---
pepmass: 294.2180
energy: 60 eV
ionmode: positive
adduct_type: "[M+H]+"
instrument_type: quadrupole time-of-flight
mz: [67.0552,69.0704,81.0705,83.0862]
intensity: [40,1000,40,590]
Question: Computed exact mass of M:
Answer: 293.2103
Question: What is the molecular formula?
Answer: C16H27N3O2
Question: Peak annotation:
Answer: 83.0862 C6H11+; 81.0705 C6H9+; 69.0704 C5H9+
Question: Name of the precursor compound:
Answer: N,3,3,5-tetramethyl-N-[1-(3-methyl-1,2,4-oxadiazol-5-yl)ethyl]cyclohexane-1-carboxamide
Question: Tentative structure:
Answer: Cc1noc(C(C)N(C)C(=O)C2CC(C)CC(C)(C)C2)n1
